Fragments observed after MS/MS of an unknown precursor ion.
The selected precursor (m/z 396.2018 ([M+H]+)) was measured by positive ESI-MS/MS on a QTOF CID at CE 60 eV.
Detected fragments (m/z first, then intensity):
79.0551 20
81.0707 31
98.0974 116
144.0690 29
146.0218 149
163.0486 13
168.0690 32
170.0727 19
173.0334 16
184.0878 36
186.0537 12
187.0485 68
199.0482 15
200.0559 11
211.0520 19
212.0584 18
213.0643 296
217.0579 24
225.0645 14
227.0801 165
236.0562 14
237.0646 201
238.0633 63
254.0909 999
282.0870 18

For [M+H]+ the neutral molecule weighs 396.2018 - 1.0073 = 395.1945.
65 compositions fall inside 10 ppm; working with C19H24F3N5O (+3.1 ppm; RDBE 9).
Formulas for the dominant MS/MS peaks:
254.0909 C12H11F3N3+, loss of C7H14N2O
237.0646 C12H8F3N2+, loss of C7H17N3O
146.0218 C6H3F3N+, loss of C13H22N4O
98.0974 C6H12N+, loss of C13H13F3N4O
81.0707 C6H9+, loss of C13H16F3N5O
Proposed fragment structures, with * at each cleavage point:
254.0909 *Cc1c(C)nn(-c2ccc(C(F)(F)F)cn2)c1C
146.0218 *c1ccc(C(F)(F)F)cn1
ID: Cc1nn(-c2ccc(C(F)(F)F)cn2)c(C)c1CC(=O)N1CCCCC1CN  FORMULA: C19H24F3N5O
